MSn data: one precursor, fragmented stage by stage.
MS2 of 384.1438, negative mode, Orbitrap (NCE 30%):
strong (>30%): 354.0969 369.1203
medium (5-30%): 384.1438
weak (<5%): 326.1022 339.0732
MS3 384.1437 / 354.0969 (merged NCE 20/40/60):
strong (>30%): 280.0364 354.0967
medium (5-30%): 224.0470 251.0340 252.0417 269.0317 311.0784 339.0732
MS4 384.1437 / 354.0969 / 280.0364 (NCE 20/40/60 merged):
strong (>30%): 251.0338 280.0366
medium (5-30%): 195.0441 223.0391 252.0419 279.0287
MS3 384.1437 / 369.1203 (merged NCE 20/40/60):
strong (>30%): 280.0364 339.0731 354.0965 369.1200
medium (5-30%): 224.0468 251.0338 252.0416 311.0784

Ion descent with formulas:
C21H22NO6-, minus C2H6 gives C19H16NO6-
C21H22NO6-, minus CH3 gives C20H19NO6-
Identify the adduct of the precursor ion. [M-H]-
Composition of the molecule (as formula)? C21H23NO6
Putative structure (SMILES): COc1c(O)cc2c(c1OC)-c1ccc(OC)c(=O)cc1C(NC(C)=O)CC2
Q: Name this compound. 3-Desmethylcolchicine
